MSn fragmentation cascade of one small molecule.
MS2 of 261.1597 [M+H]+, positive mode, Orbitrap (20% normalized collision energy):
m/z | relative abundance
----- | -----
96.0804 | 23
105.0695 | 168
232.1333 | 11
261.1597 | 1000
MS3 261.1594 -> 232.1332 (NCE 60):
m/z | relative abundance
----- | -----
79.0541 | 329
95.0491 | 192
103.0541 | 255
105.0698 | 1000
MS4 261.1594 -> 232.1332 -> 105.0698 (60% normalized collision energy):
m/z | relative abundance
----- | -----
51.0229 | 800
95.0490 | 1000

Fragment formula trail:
C15H21N2O2+ -(CH3N)-> C14H18NO2+ -(C6H9NO2)-> C8H9+
{"formula": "C15H20N2O2", "class": "Organoheterocyclic compounds > Azaspirodecane derivatives", "smiles": "O=C1NCC2(CCN(CCc3ccccc3)CC2)O1", "name": "fenspiride"}
